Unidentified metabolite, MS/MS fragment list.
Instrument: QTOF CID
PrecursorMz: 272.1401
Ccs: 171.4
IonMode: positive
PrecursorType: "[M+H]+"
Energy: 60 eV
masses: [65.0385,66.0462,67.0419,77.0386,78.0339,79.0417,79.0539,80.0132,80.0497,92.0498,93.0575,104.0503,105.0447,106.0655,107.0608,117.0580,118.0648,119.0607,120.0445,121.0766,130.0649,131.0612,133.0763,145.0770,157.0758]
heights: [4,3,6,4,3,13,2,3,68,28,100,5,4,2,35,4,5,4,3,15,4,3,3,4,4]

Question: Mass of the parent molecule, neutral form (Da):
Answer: 271.1321
Question: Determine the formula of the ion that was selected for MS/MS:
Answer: C15H18N3O2+
Question: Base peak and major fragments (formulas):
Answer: 121.0766 C7H9N2+; 107.0608 C6H7N2+; 104.0503 C7H6N+; 93.0575 C6H7N+; 92.0498 C6H6N+; 80.0497 C5H6N+; 79.0417 C5H5N+; 67.0419 C4H5N+
Question: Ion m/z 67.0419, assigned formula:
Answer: C4H5N+
Question: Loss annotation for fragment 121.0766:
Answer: C8H9NO2
Question: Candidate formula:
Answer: C15H17N3O2
Question: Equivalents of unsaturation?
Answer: 9
Question: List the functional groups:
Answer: amide, pyridine
Question: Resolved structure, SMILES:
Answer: CN(Cc1ccncc1)C(=O)c1onc2c1CCCC2
